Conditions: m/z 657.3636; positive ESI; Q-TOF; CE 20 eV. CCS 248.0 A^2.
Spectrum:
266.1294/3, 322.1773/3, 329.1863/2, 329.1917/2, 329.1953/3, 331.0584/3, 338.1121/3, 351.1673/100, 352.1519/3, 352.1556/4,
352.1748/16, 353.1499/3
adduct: [2M+H]+
neutral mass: 328.1787
formula: C19H24N2O3
